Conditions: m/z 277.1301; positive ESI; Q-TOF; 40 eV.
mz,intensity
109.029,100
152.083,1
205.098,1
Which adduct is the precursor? [M+H]+. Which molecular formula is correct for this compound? C13H16N4O3. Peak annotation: 109.029 C6H5O2+. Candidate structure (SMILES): Cc1occc1C(=O)N1CCCC(c2nnc(N)o2)C1.
